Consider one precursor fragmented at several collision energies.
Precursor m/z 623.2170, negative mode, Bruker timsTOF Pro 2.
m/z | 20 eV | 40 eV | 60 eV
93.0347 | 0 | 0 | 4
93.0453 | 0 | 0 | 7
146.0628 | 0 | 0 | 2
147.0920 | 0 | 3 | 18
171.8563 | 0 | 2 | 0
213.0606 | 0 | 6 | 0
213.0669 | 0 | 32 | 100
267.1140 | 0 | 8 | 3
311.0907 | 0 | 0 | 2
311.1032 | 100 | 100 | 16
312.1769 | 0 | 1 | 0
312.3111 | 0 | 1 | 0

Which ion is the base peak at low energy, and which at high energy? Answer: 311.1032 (C17H15N2O4-) and 213.0669 (C12H9N2O2-), respectively.
Question: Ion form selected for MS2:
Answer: [2M-H]-
Question: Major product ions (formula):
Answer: 311.1032 C17H15N2O4-, 213.0669 C12H9N2O2-
Question: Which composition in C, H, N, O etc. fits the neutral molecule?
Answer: C17H16N2O4
Question: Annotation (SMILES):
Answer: O=C(O)C1CCN(C(=O)c2ccccc2Oc2cccnc2)C1
